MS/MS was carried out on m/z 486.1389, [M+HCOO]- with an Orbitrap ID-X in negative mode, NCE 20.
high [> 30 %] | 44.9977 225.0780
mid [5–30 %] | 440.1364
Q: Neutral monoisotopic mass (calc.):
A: 441.1413
Q: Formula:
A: C22H18F3N5O2
Q: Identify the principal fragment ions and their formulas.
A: 225.0780 C12H9N4O-
Q: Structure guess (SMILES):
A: O=C(NCCn1ncc2c(=O)n(Cc3ccccc3)cnc21)c1ccccc1C(F)(F)F
